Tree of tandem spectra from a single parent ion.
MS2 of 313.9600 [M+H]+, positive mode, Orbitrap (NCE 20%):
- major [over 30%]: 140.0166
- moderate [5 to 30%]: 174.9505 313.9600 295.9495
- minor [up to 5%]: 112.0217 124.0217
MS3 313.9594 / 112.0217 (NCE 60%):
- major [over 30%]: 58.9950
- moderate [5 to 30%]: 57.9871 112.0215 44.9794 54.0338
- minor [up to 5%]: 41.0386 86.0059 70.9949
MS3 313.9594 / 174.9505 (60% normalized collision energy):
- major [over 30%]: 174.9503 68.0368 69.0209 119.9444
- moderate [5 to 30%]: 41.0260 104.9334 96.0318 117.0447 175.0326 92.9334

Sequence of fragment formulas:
C10H9BrN3O2S+, minus C5H3BrN2O2 gives C5H6NS+
C10H9BrN3O2S+, minus C6H5NOS gives C4H4BrN2O+
What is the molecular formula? C10H8BrN3O2S. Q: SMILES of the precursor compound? Brc1cnc(OC2(c3nccs3)COC2)nc1.
